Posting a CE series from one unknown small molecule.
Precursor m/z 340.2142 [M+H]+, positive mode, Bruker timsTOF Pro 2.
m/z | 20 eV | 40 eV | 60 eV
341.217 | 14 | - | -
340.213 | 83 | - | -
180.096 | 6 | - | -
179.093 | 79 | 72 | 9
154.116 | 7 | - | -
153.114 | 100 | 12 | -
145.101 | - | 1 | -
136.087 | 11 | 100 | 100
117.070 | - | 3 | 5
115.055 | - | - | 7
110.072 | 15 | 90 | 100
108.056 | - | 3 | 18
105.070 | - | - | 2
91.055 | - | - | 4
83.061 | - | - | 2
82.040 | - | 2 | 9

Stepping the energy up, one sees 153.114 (C7H13N4+) lose its lead to 110.072 (C5H8N3+).
What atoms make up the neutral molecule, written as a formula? C19H25N5O. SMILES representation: Cc1ccccc1C1(CNC(=O)NC(C)c2nnc3n2CCC3)CC1.
